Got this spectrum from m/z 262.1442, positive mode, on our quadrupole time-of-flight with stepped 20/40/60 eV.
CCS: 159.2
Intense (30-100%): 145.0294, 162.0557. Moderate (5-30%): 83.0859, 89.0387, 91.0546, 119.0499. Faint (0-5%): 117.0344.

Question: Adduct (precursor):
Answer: [M+H]+
Question: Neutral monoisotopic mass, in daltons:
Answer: 261.1365
Question: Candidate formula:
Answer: C15H19NO3
Question: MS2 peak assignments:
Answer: 162.0557 C9H8NO2+; 145.0294 C9H5O2+; 119.0499 C8H7O+; 91.0546 C7H7+; 89.0387 C7H5+
Question: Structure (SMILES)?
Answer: CCC(C)(CCO)NC(=O)c1coc2ccccc12
Question: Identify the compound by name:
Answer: N-(1-hydroxy-3-methylpentan-3-yl)-1-benzofuran-3-carboxamide
